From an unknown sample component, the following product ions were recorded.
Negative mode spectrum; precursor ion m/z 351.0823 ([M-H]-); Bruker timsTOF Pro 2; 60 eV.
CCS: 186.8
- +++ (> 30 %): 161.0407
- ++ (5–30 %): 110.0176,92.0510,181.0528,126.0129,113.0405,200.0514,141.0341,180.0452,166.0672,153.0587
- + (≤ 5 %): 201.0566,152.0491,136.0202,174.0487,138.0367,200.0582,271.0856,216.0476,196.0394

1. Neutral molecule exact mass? 352.0893
2. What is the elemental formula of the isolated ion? C16H16FN2O4S-
3. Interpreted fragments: 113.0405 C6H6FO-, 110.0176 C6H3FO-, 92.0510 C6H6N-
4. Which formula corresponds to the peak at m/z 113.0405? C6H6FO-
5. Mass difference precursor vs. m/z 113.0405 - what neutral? C10H10N2O3S
6. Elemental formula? C16H17FN2O4S
7. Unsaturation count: 9
8. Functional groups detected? amide, methoxy, aniline nitrogen, sulfonamide, benzene ring, aryl fluoride
9. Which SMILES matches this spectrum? CCNC(=O)c1ccc(NS(=O)(=O)c2ccc(OC)cc2F)cc1
